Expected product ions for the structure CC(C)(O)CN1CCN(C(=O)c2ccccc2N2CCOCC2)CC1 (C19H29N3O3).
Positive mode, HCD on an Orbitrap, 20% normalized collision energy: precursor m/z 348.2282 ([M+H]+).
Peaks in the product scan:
190.0862=1.00
348.2280=0.46
141.1386=0.06
144.0808=0.06
